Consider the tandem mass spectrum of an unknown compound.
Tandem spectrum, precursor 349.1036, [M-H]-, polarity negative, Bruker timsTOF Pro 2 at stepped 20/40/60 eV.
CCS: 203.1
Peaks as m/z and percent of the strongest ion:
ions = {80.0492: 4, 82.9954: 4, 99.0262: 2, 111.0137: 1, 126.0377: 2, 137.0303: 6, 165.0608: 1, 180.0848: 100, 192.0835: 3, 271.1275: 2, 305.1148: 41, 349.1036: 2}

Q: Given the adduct [M-H]-, what is the neutral mass? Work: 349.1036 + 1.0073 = 350.1109 Da.
104 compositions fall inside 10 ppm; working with C17H22N2O2S2 (-4.0 ppm; RDBE 8).
Explaining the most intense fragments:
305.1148 C16H21N2S2-, loss of carbon dioxide (CO2)
180.0848 C10H14NS-, loss of C7H7NO2S
137.0303 C7H7NS-, loss of C10H14NO2S
82.9954 C4H3S-, loss of C13H18N2O2S
80.0492 C5H6N-, loss of C12H15NO2S2
Cleaved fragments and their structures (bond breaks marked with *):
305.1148 *c1sccc1CN1CCCC(c2nc(C(C)C)cs2)C1
137.0303 *C(*)c1nc(C(C)C)cs1
82.9954 *c1ccsc1*
80.0492 *C1CCCN(*)C1
Assigned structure CC(C)c1csc(C2CCCN(Cc3ccsc3C(=O)O)C2)n1; molecular formula C17H22N2O2S2.
